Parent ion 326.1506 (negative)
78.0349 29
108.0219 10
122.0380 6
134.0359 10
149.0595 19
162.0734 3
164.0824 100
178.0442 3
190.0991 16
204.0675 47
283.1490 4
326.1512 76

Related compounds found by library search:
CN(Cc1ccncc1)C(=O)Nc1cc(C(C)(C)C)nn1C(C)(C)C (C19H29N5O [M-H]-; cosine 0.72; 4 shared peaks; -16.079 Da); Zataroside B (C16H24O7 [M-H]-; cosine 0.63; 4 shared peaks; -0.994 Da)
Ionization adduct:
[M-H]-
Formulas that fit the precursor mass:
C18H21N3O3 (-1.3 ppm), C13H24F3N3OS (-4.1 ppm), C9H26N7O2PS (-8.4 ppm); 37 CHNOPSFCl formulas within 10 ppm
Neutral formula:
C18H21N3O3
Interpreted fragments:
204.0675 C11H10NO3-; 190.0991 C10H12N3O-; 164.0824 C8H10N3O-; 149.0595 C9H9O2-; 78.0349 C5H4N-
Translate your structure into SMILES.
O=C(NC1COc2c(cccc2OC)C1)N(C)Cc1ccncc1
Instrument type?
Bruker timsTOF Pro 2
Energy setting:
20/40/60 eV combined
CCS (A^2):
184.4
